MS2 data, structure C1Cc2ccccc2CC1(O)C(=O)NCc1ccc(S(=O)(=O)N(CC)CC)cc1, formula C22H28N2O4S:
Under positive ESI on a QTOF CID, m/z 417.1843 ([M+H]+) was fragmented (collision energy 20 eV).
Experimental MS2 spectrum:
- 417.185 | 731 (C22H29N2O4S+);
- 399.175 | 263 (C22H27N2O3S+);
- 356.169 | 77;
- 283.079 | 31;
- 269.097 | 676;
- 262.124 | 22 (C18H16NO+);
- 243.117 | 41;
- 228.106 | 56 (C11H18NO2S+);
- 226.090 | 577 (C11H16NO2S+);
- 219.118 | 148;
- 162.128 | 580 (C11H16N+);
- 136.043 | 146 (C4H10NO2S+);
- 131.086 | 999 (C10H11+);
- 129.071 | 29 (C10H9+);
- 91.055 | 30 (C7H7+);
- 72.082 | 26 (C4H10N+)
